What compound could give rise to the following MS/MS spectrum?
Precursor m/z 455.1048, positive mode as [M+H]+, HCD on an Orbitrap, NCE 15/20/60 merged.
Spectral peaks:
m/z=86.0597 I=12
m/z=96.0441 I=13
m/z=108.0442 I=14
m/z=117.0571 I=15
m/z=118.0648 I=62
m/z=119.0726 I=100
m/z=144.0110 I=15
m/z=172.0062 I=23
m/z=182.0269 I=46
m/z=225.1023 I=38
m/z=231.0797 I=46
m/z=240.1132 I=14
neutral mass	454.0981
precursor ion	C18H23N4O6S2+
fragments	182.0269 C8H8NO2S+; 119.0726 C8H9N+; 118.0648 C8H8N+
formula	C18H22N4O6S2
rdbe	10
groups	amide; aniline nitrogen; sulfonamide; benzene ring; morpholine
smiles	Cn1cc(S(=O)(=O)N2CCOCC2)cc1C(=O)NS(=O)(=O)N1CCc2ccccc21
